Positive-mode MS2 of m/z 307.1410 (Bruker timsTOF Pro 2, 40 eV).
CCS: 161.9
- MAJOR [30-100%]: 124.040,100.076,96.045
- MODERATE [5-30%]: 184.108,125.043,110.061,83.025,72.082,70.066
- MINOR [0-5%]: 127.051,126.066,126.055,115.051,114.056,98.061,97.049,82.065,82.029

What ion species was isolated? [M+H]+. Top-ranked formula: C14H18N4O4. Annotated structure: CC1CN(C(=O)Cc2cc(C)on2)CC(c2nc(C)no2)O1.
